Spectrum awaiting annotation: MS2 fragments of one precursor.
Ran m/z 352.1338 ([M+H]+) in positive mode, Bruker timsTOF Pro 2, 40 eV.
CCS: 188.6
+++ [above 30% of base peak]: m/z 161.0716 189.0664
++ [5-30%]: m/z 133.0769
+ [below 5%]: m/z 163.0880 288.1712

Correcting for [M+H]+, the parent compound comes out at 352.1338 - 1.0073 = 351.1265 Da.
Within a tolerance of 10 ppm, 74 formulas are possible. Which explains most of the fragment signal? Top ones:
C13H22FN3O5S +0.3 ppm, 100%
C14H26NO5PS -1.2 ppm, 100%
C15H26ClNO4S -1.7 ppm, 100%
C16H21N3O4S +3.5 ppm, 100%
C13H25ClF3NO2S +5.3 ppm, 100%
No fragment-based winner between C16H21N3O4S and C13H22FN3O5S; C16H21N3O4S is assigned (+3.5 ppm, RDBE 8).
Fragments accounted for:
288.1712 C16H22N3O2+, loss of sulfur dioxide (O2S)
189.0664 C10H9N2O2+, loss of C6H13NO2S
161.0716 C9H9N2O+, loss of C7H13NO3S
133.0769 C8H9N2+, loss of C8H13NO4S
Likely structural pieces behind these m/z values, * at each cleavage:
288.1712 *CCCC(C*)CNC(=O)c1ccc2oc(N(C)C)nc2c1
189.0664 *C(=O)c1ccc2oc(N(C)C)nc2c1
161.0716 *c1ccc2oc(N(C)C)nc2c1
Our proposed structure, CN(C)c1nc2cc(C(=O)NCC3CCCS(=O)(=O)C3)ccc2o1, matches the formula C16H21N3O4S.
